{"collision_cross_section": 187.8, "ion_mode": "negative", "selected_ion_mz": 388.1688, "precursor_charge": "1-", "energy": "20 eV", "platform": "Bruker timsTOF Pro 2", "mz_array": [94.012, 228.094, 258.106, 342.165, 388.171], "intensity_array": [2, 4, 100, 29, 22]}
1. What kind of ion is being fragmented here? [M+HCOO]-
2. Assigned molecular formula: C16H23F2N3O3
3. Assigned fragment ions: 342.165 C16H22F2N3O3-, 258.106 C11H14F2N3O2-, 228.094 C13H11FN3-
4. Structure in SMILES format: Cn1cc(C2CN(C(=O)C(F)(F)C3(O)CCCC3)CC2CO)cn1
